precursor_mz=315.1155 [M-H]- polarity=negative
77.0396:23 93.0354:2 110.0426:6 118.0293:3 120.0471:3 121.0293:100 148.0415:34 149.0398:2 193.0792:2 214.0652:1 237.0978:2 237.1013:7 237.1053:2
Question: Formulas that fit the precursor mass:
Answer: C8H19F2N6O3P (+1.1 ppm), C17H17FN2O3 (+1.4 ppm), C20H16N2O2 (+5.1 ppm), C11H26Cl2N4S (-8.7 ppm); 52 CHNOPSFCl formulas within 10 ppm
Question: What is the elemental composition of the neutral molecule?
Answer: C17H17FN2O3
Question: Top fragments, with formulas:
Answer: 118.0293 C7H4NO-; 77.0396 C6H5-
Question: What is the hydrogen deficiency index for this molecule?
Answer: 10
Question: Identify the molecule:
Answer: 2-(2-fluorophenoxy)-N-[2-(phenylformamido)ethyl]acetamide
Question: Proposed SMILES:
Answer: O=C(COc1ccccc1F)NCCNC(=O)c1ccccc1
Question: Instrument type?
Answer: Bruker timsTOF Pro 2
Question: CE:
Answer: stepped 20/40/60 eV
Question: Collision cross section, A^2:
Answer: 175.8
